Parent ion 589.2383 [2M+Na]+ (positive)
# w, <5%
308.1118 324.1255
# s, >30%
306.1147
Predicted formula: C14H21NO3S
How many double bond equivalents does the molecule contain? 5
Instrument: Bruker timsTOF Pro 2
CE: 20 eV
CCS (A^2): 248.5
